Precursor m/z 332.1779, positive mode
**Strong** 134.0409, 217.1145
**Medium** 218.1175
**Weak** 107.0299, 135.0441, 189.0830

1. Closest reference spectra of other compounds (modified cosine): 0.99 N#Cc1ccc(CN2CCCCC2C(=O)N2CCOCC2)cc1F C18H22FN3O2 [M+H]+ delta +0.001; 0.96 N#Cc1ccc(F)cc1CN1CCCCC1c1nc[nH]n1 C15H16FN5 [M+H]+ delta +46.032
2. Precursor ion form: [M+H]+
3. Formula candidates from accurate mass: C12H28Cl2FN5 (+0.1 ppm), C20H26ClNO (+1.0 ppm), C18H22FN3O2 (+3.1 ppm); 36 CHNOPSFCl formulas within 10 ppm
4. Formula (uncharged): C18H22FN3O2
5. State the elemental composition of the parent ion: C18H23FN3O2+
6. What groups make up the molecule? amide; tertiary amine; nitrile; benzene ring; piperidine; morpholine; aryl fluoride
7. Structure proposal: C1CN(C(=O)C2CCCCN2Cc2cccc(C#N)c2F)CCO1
8. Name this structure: 2-fluoro-3-{[2-(morpholine-4-carbonyl)piperidin-1-yl]methyl}benzonitrile
9. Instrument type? Bruker timsTOF Pro 2
10. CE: 40 eV
11. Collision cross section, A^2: 178.6
